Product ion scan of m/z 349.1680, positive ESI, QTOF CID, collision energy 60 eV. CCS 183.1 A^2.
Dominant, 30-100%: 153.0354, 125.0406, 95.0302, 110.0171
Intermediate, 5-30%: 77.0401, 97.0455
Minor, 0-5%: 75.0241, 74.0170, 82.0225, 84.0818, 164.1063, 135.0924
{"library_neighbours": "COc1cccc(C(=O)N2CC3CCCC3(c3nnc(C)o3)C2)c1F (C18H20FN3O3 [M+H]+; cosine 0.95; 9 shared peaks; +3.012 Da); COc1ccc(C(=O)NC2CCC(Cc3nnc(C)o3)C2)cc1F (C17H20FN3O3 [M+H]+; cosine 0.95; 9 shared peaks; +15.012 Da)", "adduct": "[M+H]+", "candidate_formulas": "C10H21FN10OS (+0.8 ppm), C12H25ClN8S (-1.2 ppm), C17H21FN4O3 (+2.7 ppm), C15H21ClN8 (+8.5 ppm); 58 CHNOPSFCl formulas within 10 ppm", "formula": "C17H21FN4O3", "fragments": "153.0354 C8H6FO2+; 125.0406 C7H6FO+; 95.0302 C6H4F+", "rdbe": "9", "smiles": "COCc1n[nH]c(C2CCCCN2C(=O)c2cccc(OC)c2F)n1"}
